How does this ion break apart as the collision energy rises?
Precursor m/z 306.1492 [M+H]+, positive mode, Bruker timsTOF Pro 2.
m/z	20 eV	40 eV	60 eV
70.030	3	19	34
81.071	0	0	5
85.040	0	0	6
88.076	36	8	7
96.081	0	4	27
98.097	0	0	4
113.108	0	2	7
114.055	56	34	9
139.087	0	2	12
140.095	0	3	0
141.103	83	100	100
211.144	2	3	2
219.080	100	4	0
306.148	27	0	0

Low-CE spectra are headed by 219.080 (C8H15N2O3S+); high-CE spectra are headed by 141.103 (C7H13N2O+).
Question: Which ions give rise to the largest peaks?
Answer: 219.080 C8H15N2O3S+, 141.103 C7H13N2O+, 139.087 C7H11N2O+, 114.055 C5H8NO2+, 96.081 C6H10N+, 88.076 C4H10NO+, 70.030 C3H4NO+
Question: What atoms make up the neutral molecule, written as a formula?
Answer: C12H23N3O4S
Question: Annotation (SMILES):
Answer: CS(=O)(=O)NCC1CCCCN1C(=O)N1CCOCC1
